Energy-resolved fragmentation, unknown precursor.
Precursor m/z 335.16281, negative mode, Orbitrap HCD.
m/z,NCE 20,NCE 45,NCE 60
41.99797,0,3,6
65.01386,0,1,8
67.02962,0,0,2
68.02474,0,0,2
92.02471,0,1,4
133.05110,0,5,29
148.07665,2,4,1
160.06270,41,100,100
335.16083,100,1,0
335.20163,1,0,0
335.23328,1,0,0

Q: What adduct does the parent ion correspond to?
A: [M-H]-
Q: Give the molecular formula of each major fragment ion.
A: 160.06270 C7H6N5-
Q: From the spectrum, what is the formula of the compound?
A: C18H20N6O
Q: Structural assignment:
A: CCc1ccc(C(=O)NCCNc2cc(-n3cccn3)ncn2)cc1
